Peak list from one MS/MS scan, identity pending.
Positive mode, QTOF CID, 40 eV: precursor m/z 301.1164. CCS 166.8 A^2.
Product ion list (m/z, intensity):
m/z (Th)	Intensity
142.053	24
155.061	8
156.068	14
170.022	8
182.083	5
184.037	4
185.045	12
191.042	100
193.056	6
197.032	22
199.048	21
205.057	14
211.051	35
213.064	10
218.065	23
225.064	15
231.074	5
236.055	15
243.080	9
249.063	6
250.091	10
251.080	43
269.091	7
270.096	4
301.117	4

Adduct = [M+H]+
Formula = C14H15F3N2O2
Smiles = COC1CC(CO)N(c2ccc(C#N)c(C(F)(F)F)c2)C1
